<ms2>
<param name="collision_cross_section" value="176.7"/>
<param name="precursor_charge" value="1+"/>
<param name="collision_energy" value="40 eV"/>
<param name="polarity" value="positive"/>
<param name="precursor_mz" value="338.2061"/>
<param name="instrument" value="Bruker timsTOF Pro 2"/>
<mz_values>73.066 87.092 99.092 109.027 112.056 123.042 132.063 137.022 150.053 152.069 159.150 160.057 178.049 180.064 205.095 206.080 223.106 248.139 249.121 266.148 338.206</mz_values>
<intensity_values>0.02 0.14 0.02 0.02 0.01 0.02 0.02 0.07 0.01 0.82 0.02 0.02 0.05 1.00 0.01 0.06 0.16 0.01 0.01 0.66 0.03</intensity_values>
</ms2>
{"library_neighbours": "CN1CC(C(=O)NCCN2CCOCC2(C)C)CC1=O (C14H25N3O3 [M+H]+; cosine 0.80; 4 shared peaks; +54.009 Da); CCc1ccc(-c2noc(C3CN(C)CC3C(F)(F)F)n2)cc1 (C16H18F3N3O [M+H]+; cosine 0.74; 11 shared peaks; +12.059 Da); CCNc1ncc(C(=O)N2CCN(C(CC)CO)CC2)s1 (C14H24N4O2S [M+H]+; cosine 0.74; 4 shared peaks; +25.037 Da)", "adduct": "[M+H]+", "formula": "C15H26F3N3O2", "precursor_ion": "C15H27F3N3O2+", "fragments": "266.148 C11H19F3N3O+, 223.106 C9H14F3N2O+, 180.064 C7H9F3NO+, 152.069 C6H9F3N+, 87.092 C4H11N2+", "smiles": "CN1CC(C(=O)N2CCN(C(C)(C)CO)CC2)C(C(F)(F)F)C1"}
